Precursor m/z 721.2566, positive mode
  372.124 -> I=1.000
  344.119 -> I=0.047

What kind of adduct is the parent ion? [2M+Na]+
Anyone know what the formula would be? C19H16FN5O
Substructure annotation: amide; benzene ring; aryl fluoride
Which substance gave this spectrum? 4'-fluoro-1'-[4-(1H-1,2,3,4-tetrazol-1-yl)benzoyl]-1',2'-dihydrospiro[cyclobutane-1,3'-indole]
Enter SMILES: O=C(c1ccc(-n2cnnn2)cc1)N1CC2(CCC2)c2c(F)cccc21
Instrument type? Bruker timsTOF Pro 2
CE: stepped 20/40/60 eV
Collision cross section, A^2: 284.9
